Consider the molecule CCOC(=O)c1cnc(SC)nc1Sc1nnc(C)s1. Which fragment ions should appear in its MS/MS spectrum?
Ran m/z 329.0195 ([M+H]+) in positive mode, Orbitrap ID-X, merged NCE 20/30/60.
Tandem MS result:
+++ [> 30 %] | 329.0192 [C11H13N4O2S3+] 282.9775 [C9H7N4OS3+] 225.0440
++ [5–30 %] | 253.0751 212.0488 207.0336 184.0175 166.0071 159.0223 138.0120 120.0192 99.0010 [C3H3N2S+] 86.0057 58.9949
+ [≤ 5 %] | 150.9834 113.0167
